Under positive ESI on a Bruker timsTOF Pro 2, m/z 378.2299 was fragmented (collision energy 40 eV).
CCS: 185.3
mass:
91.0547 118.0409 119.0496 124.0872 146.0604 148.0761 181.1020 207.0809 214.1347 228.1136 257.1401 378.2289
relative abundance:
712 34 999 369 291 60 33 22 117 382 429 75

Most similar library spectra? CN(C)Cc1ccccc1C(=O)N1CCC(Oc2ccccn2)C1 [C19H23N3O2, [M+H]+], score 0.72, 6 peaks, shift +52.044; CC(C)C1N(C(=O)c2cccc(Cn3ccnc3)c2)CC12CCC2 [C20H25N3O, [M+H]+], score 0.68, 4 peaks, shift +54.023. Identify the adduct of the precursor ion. [M+H]+. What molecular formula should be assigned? C22H27N5O. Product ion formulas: 257.1401 C14H17N4O+, 228.1136 C13H14N3O+, 181.1020 C14H13+, 148.0761 C9H10NO+, 146.0604 C9H8NO+, 124.0872 C6H10N3+, 119.0496 C8H7O+, 91.0547 C7H7+. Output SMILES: c1c(CN(C)Cc2ccccc2)cccc1C(=O)NCC(C)c1nncn1C.
